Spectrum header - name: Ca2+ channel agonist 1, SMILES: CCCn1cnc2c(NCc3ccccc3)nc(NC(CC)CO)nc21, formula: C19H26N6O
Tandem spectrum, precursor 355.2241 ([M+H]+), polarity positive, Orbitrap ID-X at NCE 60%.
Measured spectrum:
233.1515=25
217.1202=3
205.1201=3
192.1122=4
191.1043=5
163.0730=3
150.0651=9
91.0542=100
